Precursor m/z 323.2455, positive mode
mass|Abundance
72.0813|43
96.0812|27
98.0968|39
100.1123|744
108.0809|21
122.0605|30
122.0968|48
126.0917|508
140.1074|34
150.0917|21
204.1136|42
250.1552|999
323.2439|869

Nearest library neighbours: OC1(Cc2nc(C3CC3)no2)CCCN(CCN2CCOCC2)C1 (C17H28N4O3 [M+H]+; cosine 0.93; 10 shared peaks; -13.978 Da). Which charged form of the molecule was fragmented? [M+H]+. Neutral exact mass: 322.2369. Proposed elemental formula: C17H30N4O2. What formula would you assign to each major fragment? 250.1552 C13H20N3O2+, 204.1136 C11H14N3O+, 140.1074 C8H14NO+, 126.0917 C7H12NO+, 122.0968 C8H12N+, 100.1123 C6H14N+, 98.0968 C6H12N+, 72.0813 C4H10N+. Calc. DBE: 5. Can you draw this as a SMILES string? CCN(CC)CCN1CCCC(O)(Cc2nc(C3CC3)no2)C1. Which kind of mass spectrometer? Bruker timsTOF Pro 2. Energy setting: 20/40/60 eV combined. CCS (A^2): 177.2.
